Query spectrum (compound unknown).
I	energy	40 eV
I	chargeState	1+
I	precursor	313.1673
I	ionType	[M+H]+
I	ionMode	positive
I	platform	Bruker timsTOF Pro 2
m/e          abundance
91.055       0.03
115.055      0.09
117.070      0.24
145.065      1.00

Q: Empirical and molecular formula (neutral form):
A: C17H20N4O2
Q: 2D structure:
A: Cc1n[nH]c(C2CN(C(=O)c3ccc4c(c3)CCC4)CCO2)n1
